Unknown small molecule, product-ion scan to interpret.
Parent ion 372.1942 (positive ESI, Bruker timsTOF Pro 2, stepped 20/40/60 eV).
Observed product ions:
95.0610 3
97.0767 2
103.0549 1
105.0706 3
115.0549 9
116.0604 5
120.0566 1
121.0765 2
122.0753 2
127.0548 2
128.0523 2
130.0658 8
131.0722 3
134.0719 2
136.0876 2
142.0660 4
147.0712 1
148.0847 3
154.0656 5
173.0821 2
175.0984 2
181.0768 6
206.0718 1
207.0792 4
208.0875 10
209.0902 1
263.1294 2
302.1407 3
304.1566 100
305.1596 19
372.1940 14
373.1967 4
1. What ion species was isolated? [M+H]+
2. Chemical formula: C21H21N7
3. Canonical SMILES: Cc1cc(C)n(-c2cncc(N3Cc4ccccc4C(n4cccn4)C3)n2)n1
4. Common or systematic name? 2-[6-(3,5-dimethyl-1H-pyrazol-1-yl)pyrazin-2-yl]-4-(1H-pyrazol-1-yl)-1,2,3,4-tetrahydroisoquinoline
